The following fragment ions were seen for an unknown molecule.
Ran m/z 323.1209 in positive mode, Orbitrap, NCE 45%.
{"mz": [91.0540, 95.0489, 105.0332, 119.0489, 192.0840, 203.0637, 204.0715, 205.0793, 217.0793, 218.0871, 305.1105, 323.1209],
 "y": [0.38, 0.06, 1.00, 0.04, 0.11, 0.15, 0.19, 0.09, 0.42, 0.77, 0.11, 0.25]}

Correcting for [M+H]+, the parent compound comes out at 323.1209 - 1.0073 = 322.1136 Da.
Only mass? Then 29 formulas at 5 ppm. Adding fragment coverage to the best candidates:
C18H20ClFO2 +0.1 ppm, 97%
C9H16F2N8OS +0.1 ppm, 100%
C11H14N8O4 -0.6 ppm, 100%
C19H18N2OS -1.1 ppm, 100%
C13H17F3N2O4 -1.3 ppm, 97%
While C19H18N2OS and C11H14N8O4 explain an equal share of the peaks, the assignment goes to C19H18N2OS (-1.1 ppm, RDBE 12).
Product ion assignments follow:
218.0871 C12H14N2S+, loss of C7H5O
217.0793 C12H13N2S+, loss of C7H6O
204.0715 C11H12N2S+, loss of C8H7O
105.0332 C7H5O+, loss of C12H14N2S; benzoyl
91.0540 C7H7+, loss of C12H12N2OS
Give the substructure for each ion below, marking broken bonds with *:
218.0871 *CSc1nc(C)c2c(c1C#N)CCCC2
217.0793 *CSc1nc(C)c2c(c1C#N)CCCC2
204.0715 *Sc1nc(C)c2c(c1C#N)CCCC2
105.0332 *C(=O)c1ccccc1
The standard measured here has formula C19H18N2OS and structure Cc1nc(SCC(=O)c2ccccc2)c(C#N)c2c1CCCC2.
